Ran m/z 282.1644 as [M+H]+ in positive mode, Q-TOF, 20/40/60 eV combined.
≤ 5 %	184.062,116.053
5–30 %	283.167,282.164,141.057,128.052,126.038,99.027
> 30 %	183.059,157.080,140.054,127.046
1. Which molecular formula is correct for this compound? C14H23N3OS
2. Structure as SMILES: C=CCC(CC)NC(=O)NCCc1sc(C)nc1C
3. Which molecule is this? 1-[2-(2,4-dimethyl-1,3-thiazol-5-yl)ethyl]-3-(hex-5-en-3-yl)urea
